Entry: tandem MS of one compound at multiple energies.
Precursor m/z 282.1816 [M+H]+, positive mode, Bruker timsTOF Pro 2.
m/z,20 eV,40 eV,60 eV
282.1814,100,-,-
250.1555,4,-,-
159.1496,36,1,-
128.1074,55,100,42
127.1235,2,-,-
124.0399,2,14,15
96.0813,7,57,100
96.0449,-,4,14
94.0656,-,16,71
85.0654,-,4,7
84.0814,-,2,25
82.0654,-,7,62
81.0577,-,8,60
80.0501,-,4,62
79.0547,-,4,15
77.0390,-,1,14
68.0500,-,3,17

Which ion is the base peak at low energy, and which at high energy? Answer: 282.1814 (C14H24N3O3+) and 96.0813 (C6H10N+), respectively.
FRAGMENTS: 159.1496 C8H19N2O+; 128.1074 C7H14NO+; 124.0399 C6H6NO2+; 96.0813 C6H10N+; 96.0449 C5H6NO+; 94.0656 C6H8N+; 84.0814 C5H10N+; 82.0654 C5H8N+
FORMULA: C14H23N3O3
SMILES: COC1CC(CN(C)C(=O)Cc2cc(C)on2)N(C)C1
